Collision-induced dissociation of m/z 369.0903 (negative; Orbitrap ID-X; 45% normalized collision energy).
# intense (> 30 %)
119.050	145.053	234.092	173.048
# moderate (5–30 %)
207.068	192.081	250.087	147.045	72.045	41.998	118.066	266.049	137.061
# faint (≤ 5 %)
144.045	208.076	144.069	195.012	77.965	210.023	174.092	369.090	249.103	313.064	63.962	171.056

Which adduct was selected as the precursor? [M-H]-. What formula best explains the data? C19H18N2O4S. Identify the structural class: Benzenoids > Benzene and substituted derivatives > Benzenesulfonamides. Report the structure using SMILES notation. CCC(=O)NS(=O)(=O)c1ccc(-c2c(-c3ccccc3)noc2C)cc1. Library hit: Parecoxib.
